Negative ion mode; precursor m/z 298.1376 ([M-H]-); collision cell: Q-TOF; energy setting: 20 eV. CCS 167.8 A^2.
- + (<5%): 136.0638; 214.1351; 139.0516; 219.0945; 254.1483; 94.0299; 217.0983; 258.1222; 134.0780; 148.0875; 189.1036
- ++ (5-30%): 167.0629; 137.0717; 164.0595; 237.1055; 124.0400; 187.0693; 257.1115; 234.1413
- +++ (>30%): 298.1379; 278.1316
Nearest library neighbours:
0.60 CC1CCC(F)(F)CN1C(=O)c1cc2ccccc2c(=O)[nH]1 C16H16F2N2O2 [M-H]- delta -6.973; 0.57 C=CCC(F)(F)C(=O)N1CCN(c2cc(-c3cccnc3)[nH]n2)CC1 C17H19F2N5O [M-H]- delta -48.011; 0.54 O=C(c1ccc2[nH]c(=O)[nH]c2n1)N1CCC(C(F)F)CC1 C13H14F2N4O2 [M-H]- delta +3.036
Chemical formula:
C14H19F2N3O2
Peak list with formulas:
278.1316 C14H17FN3O2-, 164.0595 C8H8N2O2-, 137.0717 C7H9N2O-
Neutral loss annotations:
FH (hydrogen fluoride) to 278.1316
What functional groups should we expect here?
urea
Enter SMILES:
Cc1noc(C2CC2)c1NC(=O)N1CCCC(F)(F)CC1
What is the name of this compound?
N-(5-cyclopropyl-3-methyl-1,2-oxazol-4-yl)-4,4-difluoroazepane-1-carboxamide
